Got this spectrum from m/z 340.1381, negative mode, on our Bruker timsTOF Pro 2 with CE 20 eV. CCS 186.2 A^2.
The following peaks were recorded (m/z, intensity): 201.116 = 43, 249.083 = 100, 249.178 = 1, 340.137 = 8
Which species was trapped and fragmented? [M-H]-. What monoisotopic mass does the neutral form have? 341.1449. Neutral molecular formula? C20H23NO2S. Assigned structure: O=C(Nc1cccc(CS(=O)Cc2ccccc2)c1)C1CCCC1. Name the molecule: N-[3-(phenylmethanesulfinylmethyl)phenyl]cyclopentanecarboxamide.
